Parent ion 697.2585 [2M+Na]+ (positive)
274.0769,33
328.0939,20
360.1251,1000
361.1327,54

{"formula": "C15H17F2N5O2", "precursor_ion": "C30H34F4N10NaO4+", "instrument": "Bruker timsTOF Pro 2", "collision_energy": "20/40/60 eV combined", "ccs": "246.3"}
